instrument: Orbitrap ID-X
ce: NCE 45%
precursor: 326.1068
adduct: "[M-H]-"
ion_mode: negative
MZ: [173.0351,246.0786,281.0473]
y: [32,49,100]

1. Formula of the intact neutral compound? C18H18ClN3O
2. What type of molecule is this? Quinolines and derivatives / Aminoquinolines and derivatives
3. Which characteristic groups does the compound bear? phenol, secondary amine, aniline nitrogen, benzene ring, pyridine, aryl chloride
4. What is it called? desethylamodiaquine
5. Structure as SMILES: CCNCc1cc(Nc2ccnc3cc(Cl)ccc23)ccc1O
